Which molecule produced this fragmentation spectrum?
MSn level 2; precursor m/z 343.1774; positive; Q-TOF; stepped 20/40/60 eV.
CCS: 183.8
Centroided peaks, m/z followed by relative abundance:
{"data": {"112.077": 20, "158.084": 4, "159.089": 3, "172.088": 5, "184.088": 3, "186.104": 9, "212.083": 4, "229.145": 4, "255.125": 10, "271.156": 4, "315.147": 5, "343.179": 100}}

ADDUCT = [M+H]+
NEUTRAL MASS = 342.1692
FRAGMENTS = 255.125 C14H15N4O+; 186.104 C11H12N3+; 112.077 C6H10NO+
FORMULA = C18H22N4O3
GROUPS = ester, amide, pyridine, piperazine
SMILES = CCOC(=O)c1cnc2nc(C)ccc2c1N1CCN(C(C)=O)CC1
